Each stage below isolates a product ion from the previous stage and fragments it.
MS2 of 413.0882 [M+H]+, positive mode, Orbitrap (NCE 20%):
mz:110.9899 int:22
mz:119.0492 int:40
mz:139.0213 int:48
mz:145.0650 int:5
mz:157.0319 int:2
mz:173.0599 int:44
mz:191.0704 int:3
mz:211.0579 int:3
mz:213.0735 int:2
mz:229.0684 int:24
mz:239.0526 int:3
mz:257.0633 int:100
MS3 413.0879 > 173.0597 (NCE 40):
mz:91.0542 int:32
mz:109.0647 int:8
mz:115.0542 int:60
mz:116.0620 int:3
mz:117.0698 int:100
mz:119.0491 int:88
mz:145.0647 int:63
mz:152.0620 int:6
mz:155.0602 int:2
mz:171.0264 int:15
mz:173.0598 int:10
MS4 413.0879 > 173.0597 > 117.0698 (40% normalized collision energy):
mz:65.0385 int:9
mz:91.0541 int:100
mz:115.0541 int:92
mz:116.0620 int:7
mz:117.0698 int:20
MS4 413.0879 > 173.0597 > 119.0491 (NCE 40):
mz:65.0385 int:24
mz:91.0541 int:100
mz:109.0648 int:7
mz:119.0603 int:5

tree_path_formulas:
C22H21O4S2+ -(C11H12O2S2)-> C11H9O2+ -(C2O2)-> C9H9+
C22H21O4S2+ -(C11H12O2S2)-> C11H9O2+ -(C3H2O)-> C8H7O+
1. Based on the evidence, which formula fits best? C22H20O4S2
2. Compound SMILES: Cc1ccc(C(=O)C(CC(=O)c2ccsc2)S(=O)(=O)c2ccc(C)cc2)cc1
